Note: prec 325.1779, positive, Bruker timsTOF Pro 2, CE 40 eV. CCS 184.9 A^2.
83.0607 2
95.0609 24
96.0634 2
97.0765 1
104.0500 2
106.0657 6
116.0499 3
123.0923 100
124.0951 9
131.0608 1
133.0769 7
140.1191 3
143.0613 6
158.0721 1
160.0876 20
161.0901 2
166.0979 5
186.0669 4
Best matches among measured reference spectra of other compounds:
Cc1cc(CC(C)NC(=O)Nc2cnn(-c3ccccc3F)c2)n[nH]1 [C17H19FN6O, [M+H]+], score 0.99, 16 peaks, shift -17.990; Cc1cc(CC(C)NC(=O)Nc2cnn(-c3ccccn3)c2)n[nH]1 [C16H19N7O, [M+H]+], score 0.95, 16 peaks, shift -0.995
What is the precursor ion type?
[M+H]+
What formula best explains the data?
C17H20N6O
Deduce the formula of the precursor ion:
C17H21N6O+
Which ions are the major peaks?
186.0669 C10H8N3O+; 166.0979 C8H12N3O+; 160.0876 C9H10N3+; 143.0613 C9H7N2+; 140.1191 C7H14N3+; 123.0923 C7H11N2+; 106.0657 C7H8N+; 95.0609 C5H7N2+
What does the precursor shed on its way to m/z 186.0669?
C7H13N3
What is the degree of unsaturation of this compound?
11
Annotated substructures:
urea, benzene ring, pyrazole
Best-matching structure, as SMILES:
Cc1cc(CC(C)NC(=O)Nc2cnn(-c3ccccc3)c2)n[nH]1
Name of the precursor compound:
3-[1-(5-methyl-1H-pyrazol-3-yl)propan-2-yl]-1-(1-phenyl-1H-pyrazol-4-yl)urea
